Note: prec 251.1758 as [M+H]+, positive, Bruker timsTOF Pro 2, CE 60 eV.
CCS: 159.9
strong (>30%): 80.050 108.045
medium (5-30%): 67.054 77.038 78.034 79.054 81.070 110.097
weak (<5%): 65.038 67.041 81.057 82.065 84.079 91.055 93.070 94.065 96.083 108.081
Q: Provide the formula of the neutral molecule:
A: C14H22N2O2
Q: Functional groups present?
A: amide, alcohol, piperidine
Q: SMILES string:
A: CC(CO)C1CCN(C(=O)c2cccn2C)CC1
Q: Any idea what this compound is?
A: 2-[1-(1-methyl-1H-pyrrole-2-carbonyl)piperidin-4-yl]propan-1-ol
